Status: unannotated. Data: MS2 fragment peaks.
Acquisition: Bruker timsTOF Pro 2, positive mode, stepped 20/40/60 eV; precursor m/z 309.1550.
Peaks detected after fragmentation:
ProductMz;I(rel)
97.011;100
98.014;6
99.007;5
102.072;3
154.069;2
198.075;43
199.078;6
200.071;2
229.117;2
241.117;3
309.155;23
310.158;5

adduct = [M+H]+
formula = C15H21FN4S
groups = tertiary amine; pyrrolidine; thiophene; imidazole
smiles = CN(Cc1ncc[nH]1)CC1CC(F)CN1Cc1cccs1
